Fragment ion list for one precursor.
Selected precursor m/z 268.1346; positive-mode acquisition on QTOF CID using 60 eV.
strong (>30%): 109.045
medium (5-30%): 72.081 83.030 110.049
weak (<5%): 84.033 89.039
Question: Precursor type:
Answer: [M+H]+
Question: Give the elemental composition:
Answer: C14H18FNO3
Question: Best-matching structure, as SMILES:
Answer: CC(C)C(NC(=O)Cc1ccc(F)cc1)C(=O)OC
